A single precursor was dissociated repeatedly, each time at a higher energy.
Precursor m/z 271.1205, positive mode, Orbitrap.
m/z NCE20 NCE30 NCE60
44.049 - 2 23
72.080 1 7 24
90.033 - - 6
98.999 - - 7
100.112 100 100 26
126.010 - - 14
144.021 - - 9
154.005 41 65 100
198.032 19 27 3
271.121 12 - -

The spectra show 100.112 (C6H14N+) as the strongest signal at low energy, with 154.005 (C7H5ClNO+) taking its place at high energy.
{"adduct": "[M+H]+", "fragments": "198.032 C9H9ClNO2+; 154.005 C7H5ClNO+; 126.010 C6H5ClN+; 100.112 C6H14N+; 72.080 C4H10N+; 44.049 C2H6N+", "formula": "C13H19ClN2O2", "class": "Benzenoids > Benzene and substituted derivatives > Benzoic acids and derivatives", "smiles": "CCN(CC)CCOC(=O)c1ccc(N)cc1Cl", "name": "Chloroprocaine"}
